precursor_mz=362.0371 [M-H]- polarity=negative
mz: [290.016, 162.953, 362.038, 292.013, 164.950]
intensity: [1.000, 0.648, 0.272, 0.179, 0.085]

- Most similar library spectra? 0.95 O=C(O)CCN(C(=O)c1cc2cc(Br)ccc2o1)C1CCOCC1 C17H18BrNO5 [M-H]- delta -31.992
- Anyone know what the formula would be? C15H16Cl2FNO4
- What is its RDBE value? 7
- Connectivity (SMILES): C1CC(N(CCC(=O)O)C(=O)c2cc(F)c(Cl)cc2Cl)CCO1
- Which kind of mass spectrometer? Bruker timsTOF Pro 2
- Energy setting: stepped 20/40/60 eV
- Collision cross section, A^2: 179.4
